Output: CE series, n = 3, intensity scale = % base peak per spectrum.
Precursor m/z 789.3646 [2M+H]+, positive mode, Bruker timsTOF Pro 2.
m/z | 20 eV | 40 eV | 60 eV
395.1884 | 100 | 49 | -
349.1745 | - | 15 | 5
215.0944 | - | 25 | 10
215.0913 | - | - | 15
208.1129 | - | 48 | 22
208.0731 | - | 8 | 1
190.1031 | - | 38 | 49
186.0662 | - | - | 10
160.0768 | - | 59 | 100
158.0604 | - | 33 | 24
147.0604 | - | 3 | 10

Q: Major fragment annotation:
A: 215.0913 C11H11N4O+; 208.1129 C12H15FNO+; 190.1031 C12H13FN+; 158.0604 C10H8NO+
Q: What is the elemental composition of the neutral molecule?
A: C22H23FN4O2
Q: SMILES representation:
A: Cc1ccc(-n2cc(C(=O)N3CCC(O)(Cc4ccc(F)cc4)CC3)nn2)cc1
Q: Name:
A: 4-[(4-fluorophenyl)methyl]-1-[1-(4-methylphenyl)-1H-1,2,3-triazole-4-carbonyl]piperidin-4-ol
